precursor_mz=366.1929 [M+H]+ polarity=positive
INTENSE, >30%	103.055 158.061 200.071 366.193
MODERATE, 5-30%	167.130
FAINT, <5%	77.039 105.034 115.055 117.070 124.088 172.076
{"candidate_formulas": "C12H25ClFN9O (+0.4 ppm), C20H23N5O2 (+1.2 ppm), C16H31NO6S (-4.3 ppm), C12H27F4N5OS (-4.4 ppm), C17H27N5O2S (-8.0 ppm); 42 CHNOPSFCl formulas within 10 ppm", "formula": "C20H23N5O2", "fragments": "200.071 C12H10NO2+, 172.076 C11H10NO+, 167.130 C8H15N4+, 158.061 C10H8NO+, 77.039 C6H5+", "smiles": "Cn1cc(N2CCN(C(=O)CCc3ncc(-c4ccccc4)o3)CC2)cn1", "instrument": "Bruker timsTOF Pro 2", "collision_energy": "stepped 20/40/60 eV", "ccs": "199.3"}
